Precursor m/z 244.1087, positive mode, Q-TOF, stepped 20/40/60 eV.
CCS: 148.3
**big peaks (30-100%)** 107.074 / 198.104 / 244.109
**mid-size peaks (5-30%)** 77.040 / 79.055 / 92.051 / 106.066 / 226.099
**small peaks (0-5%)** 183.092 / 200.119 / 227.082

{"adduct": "[M+H]+", "candidate_formulas": "C8H16F3N3S (-1.2 ppm), C13H13N3O2 (+2.7 ppm), C8H14ClN7 (+6.2 ppm); 14 CHNOPSFCl formulas within 10 ppm", "formula": "C13H13N3O2", "fragments": "226.099 C13H12N3O+; 198.104 C12H12N3+; 107.074 C7H9N+; 106.066 C7H8N+; 77.040 C6H5+", "groups": "carboxylic acid, pyridine", "smiles": "Cc1cccc(CNc2cccc(C(=O)O)n2)n1"}
